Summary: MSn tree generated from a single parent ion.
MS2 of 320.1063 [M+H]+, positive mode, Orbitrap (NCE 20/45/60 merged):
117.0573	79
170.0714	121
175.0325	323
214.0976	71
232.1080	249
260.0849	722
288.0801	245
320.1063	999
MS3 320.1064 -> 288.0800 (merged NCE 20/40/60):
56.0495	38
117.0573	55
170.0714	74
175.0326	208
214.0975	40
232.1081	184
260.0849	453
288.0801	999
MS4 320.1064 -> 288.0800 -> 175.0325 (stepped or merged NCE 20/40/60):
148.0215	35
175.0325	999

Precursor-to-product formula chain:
C15H18N3O3S+ -(CH4O)-> C14H14N3O2S+ -(C5H7NO2)-> C9H7N2S+
formula: C15H17N3O3S
smiles: COC(=O)CSc1nc(N2CCOCC2)c2ccccc2n1
